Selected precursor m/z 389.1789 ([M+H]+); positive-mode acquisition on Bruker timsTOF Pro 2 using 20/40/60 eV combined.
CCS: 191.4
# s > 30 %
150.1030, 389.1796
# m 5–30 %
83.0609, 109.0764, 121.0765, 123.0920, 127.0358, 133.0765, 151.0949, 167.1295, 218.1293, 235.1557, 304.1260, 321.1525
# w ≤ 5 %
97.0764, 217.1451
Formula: C20H22F2N4O2. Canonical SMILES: Cn1ccnc1C1CN(C(=O)Cc2cc(F)ccc2F)CC1NC(=O)C1CC1.
